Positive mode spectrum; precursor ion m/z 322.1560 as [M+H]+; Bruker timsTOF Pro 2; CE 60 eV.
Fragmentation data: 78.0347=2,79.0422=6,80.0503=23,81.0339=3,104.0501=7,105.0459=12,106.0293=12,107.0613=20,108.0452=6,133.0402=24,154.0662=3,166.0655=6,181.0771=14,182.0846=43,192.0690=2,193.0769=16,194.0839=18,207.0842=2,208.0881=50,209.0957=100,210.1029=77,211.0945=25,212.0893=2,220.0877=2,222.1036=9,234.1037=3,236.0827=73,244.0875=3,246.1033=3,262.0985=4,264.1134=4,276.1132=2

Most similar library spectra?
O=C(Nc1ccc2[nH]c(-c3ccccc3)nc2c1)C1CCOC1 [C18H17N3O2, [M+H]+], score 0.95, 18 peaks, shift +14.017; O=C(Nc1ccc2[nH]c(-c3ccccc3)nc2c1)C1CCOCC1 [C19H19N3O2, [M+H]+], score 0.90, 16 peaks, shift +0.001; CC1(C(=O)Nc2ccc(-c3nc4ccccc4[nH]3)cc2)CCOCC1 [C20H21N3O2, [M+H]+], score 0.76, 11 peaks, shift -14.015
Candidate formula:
C19H19N3O2
Major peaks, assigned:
236.0827 C14H10N3O+, 210.1029 C13H12N3+, 208.0881 C13H10N3+
Enter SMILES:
O=C(Nc1ccc2[nH]c(-c3ccccc3)nc2c1)C1CCCOC1
